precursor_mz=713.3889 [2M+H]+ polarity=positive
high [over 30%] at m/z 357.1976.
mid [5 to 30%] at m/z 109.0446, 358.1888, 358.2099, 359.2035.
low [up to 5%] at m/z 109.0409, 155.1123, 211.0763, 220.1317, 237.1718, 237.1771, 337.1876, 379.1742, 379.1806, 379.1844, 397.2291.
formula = C21H25FN2O2
fragments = 357.1976 C21H26FN2O2+; 109.0446 C7H6F+
smiles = c1cc(COc2ccccc2C(=O)N2CCCC(C(C)N)C2)ccc1F
name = 1-(1-{2-[(4-fluorophenyl)methoxy]benzoyl}piperidin-3-yl)ethan-1-amine
instrument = Bruker timsTOF Pro 2
collision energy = 40 eV
ccs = 254.4
